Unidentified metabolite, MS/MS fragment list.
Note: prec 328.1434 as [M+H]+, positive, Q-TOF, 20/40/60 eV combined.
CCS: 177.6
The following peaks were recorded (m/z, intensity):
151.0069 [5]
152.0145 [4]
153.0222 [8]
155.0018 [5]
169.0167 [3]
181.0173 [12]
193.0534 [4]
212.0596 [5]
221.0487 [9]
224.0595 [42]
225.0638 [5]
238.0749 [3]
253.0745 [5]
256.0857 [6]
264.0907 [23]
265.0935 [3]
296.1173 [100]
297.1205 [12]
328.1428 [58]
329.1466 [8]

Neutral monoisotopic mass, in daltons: 327.1350
Formula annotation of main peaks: 296.1173 C14H19ClN3O2+; 264.0907 C13H15ClN3O+; 224.0595 C10H11ClN3O+; 221.0487 C11H10ClN2O+; 181.0173 C8H6ClN2O+
Neutral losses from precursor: CH4O (methanol) to 296.1173
Molecular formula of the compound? C15H22ClN3O3
Give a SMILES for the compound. COCC1CC(OC)CN1c1ncc(C(=O)N(C)C)cc1Cl
